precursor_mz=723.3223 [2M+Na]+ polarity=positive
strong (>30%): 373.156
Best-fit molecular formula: C18H26N2O3S
Parent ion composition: C36H52N4NaO6S2+
Rings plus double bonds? 7
Instrument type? Bruker timsTOF Pro 2
Collision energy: 20 eV
CCS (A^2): 266.6
